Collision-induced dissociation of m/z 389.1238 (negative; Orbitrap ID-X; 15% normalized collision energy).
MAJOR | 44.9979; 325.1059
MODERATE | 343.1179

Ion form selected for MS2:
[M+HCOO]-
Molecular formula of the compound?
C19H20O6
Molecular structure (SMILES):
CC1CC2OC(=O)C3=C2C(CCC3O)C12CC(c1ccoc1)OC2=O
Assigned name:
Teuflidin
